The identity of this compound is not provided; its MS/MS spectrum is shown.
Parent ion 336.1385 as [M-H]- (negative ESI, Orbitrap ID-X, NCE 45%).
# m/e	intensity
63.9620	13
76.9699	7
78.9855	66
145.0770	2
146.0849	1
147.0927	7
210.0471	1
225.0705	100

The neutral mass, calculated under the [M-H]- assumption, is 336.1385 + 1.0073 = 337.1458 Da.
5 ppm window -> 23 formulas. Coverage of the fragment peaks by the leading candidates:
C16H23N3O3S -0.7 ppm, 100%
C10H24N7O2PS +2.4 ppm, 100%
C9H20FN9O2S +3.9 ppm, 100%
C13H24FN3O4S -4.1 ppm, 98%
Tied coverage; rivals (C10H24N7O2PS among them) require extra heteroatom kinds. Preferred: C16H23N3O3S, -0.7 ppm, RDBE 7.
Fragment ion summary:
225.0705 C10H13N2O2S-, loss of C6H9NO
147.0927 C9H11N2-, loss of C7H11NO3S
78.9855 CH3O2S-, loss of C15H19N3O
76.9699 CHO2S-, loss of C15H21N3O
63.9620 O2S-, loss of C16H22N3O
Annotated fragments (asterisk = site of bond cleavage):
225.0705 *N1CCc2c(cccc2NS(C)(=O)=O)C1
147.0927 *Nc1cccc2c1CCN(*)C2
78.9855 *S(C)(=O)=O
76.9699 *S(C)(=O)=O
ID: CS(=O)(=O)Nc1cccc2c1CCN(C(=O)NCC1CCC1)C2  FORMULA: C16H23N3O3S
